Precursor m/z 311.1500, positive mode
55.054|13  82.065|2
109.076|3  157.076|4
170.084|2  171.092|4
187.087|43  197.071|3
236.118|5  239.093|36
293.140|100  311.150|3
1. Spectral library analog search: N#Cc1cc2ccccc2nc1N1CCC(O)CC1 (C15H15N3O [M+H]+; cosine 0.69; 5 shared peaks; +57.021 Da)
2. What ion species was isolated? [M+H]+
3. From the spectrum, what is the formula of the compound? C17H18N4O2
4. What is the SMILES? n1oc(Cn2cc(C(O)c3ccccc3)cn2)nc1CC1CC1
5. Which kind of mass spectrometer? Orbitrap ID-X
6. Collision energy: NCE 20%
